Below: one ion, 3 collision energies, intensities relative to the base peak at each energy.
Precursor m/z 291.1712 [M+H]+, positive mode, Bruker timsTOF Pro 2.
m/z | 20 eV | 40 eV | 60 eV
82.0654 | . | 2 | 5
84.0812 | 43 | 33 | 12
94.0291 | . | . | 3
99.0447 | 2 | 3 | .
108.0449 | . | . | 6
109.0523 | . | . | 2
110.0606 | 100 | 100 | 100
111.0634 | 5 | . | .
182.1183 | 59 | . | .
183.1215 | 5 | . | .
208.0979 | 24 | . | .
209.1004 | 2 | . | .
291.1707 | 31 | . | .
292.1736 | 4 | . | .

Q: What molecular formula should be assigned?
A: C16H22N2O3
Q: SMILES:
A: Cc1cnccc1OC1CCN(C(=O)C2CCOC2)CC1
Q: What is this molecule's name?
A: 3-methyl-4-{[1-(oxolane-3-carbonyl)piperidin-4-yl]oxy}pyridine
